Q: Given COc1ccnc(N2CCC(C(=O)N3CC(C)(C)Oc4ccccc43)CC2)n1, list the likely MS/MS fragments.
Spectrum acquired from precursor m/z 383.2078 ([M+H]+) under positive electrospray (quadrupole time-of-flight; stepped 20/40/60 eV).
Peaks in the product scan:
strong (>30%): 138.0672 [C6H8N3O+] 192.1143 [C10H14N3O+] 220.1089 [C11H14N3O2+] 383.2084 [C21H27N4O3+]
medium (5-30%): 109.0407 [C5H5N2O+] 164.0839
weak (<5%): 176.0833 [C9H10N3O+] 190.0985 [C10H12N3O+] 191.1058 202.0981 [C11H12N3O+]
CCS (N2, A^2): 193.5
